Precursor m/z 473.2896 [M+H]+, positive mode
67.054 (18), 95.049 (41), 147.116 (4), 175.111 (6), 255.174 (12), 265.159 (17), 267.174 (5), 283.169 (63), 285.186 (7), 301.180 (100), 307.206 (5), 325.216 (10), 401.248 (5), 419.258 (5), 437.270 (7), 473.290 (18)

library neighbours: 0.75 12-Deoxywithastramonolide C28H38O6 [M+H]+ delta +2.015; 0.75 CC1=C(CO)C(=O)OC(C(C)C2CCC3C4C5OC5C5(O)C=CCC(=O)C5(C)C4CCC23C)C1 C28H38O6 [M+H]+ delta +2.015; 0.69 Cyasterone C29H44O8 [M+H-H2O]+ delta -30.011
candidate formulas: C28H40O6 (-0.4 ppm), C22H46Cl2N2O4 (-2.4 ppm), C21H45FN2O4S2 (+3.9 ppm), C23H41ClF4N2O (-4.3 ppm); 55 CHNOPSFCl formulas within 5 ppm
formula: C28H40O6
fragments: 437.270 C28H37O4+; 325.216 C22H29O2+; 301.180 C19H25O3+; 283.169 C19H23O2+; 265.159 C19H21O+; 255.174 C18H23O+; 95.049 C6H7O+; 67.054 C5H7+
np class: Terpenoids / Steroids
groups: lactone; ketone; alcohol; epoxide; steroid-type tetracycle
smiles: CC1=C(CO)C(=O)OC(C(C)C2CCC3C4CC5OC56C(O)CCC(=O)C6(C)C4CCC23C)C1
name: Dihydrowithaferin A
instrument: Orbitrap ID-X
collision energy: NCE 20%
